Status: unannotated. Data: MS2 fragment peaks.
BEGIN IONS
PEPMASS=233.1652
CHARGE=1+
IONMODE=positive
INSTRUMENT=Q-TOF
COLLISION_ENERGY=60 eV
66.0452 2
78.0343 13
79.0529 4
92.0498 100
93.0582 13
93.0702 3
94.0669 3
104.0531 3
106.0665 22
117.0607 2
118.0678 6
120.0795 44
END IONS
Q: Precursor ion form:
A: [M+H-H2O]+
Q: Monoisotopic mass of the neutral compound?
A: 250.1681
Q: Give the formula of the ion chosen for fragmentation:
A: C14H21N2O+
Q: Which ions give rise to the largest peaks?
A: 118.0678 C8H8N+, 106.0665 C7H8N+, 94.0669 C6H8N+, 93.0582 C6H7N+, 92.0498 C6H6N+, 78.0343 C5H4N+
Q: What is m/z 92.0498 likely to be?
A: C6H6N+
Q: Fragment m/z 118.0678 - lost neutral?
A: C6H13NO
Q: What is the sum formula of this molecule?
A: C14H22N2O2
Q: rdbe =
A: 5
Q: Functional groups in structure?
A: amide, alcohol, pyridine
Q: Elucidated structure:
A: CC(C)C(O)CNC(=O)CCCc1ccccn1
